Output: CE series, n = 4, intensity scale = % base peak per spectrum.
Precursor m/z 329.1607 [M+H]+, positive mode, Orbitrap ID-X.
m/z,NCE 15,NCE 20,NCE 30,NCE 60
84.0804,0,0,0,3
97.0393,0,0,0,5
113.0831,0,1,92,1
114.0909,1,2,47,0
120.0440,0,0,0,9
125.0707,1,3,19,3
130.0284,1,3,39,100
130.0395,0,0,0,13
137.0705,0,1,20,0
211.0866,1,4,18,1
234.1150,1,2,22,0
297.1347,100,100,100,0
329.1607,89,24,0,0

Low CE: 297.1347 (C16H17N4O2+) most intense. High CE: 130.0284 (C8H4NO+) most intense.
Question: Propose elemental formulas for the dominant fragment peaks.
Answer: 297.1347 C16H17N4O2+; 211.0866 C13H11N2O+; 137.0705 C7H9N2O+; 130.0395 C7H4N3+; 130.0284 C8H4NO+; 125.0707 C6H9N2O+; 114.0909 C6H12NO+
Question: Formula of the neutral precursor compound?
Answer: C17H20N4O3
Question: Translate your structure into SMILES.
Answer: COCCN1C(=O)NC2CN(C(=O)c3cccc(C#N)c3)CCC21
